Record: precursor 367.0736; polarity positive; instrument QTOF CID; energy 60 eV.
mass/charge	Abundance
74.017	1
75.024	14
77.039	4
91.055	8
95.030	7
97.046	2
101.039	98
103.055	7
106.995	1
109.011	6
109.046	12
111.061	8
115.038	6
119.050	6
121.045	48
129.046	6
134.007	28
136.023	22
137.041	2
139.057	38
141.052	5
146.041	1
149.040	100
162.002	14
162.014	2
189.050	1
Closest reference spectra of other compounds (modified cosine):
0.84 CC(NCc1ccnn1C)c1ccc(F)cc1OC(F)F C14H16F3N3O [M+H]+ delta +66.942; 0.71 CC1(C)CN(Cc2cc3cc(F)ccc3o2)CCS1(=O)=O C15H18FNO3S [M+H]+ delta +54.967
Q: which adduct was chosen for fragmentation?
[M+H]+
Molecular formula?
C17H13F3N2O2S
Groups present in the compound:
amide; benzene ring; thiazole; aryl fluoride
Predicted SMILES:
c1nc2ccc(C(=O)NC(C)c3ccc(F)cc3OC(F)F)cc2s1
